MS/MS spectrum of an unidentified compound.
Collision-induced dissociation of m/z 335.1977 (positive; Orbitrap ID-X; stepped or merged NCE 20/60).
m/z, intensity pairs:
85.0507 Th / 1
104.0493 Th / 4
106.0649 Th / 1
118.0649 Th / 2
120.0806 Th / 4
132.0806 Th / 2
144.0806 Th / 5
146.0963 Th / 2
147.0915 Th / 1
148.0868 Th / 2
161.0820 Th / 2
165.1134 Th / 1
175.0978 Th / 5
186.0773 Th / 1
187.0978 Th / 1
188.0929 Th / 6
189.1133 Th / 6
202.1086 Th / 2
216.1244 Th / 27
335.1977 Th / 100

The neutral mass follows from [M+H]+ as 335.1977 - 1.0073 = 334.1904 Da.
Exam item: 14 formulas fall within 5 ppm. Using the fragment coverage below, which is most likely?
C19H22N6 -0.5 ppm, 100%
C18H26N2O4 +3.5 ppm, 28%
C16H23FN6O -3.9 ppm, 100%
C8H25ClF2N10 -4.8 ppm, 14%
Tie-break: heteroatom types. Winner C19H22N6 (-0.5 ppm, RDBE 12); runner-up C16H23FN6O needs more element kinds.
Working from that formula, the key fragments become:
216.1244 C11H14N5+, loss of C8H9N
188.0929 C9H10N5+, loss of C10H13N
175.0978 C9H11N4+, loss of C10H12N2
144.0806 C10H10N+, loss of C9H13N5
104.0493 C7H6N+, loss of C12H17N5
Substructures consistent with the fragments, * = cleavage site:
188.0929 *N(*)c1c2c(nc3ncnn13)CCCC2
175.0978 *c1c2c(nc3ncnn13)CCCC2
144.0806 *CCN(CC*)c1ccccc1
Spectrum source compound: c1ccc(N2CCN(c3c4c(nc5ncnn35)CCCC4)CC2)cc1, C19H22N6.
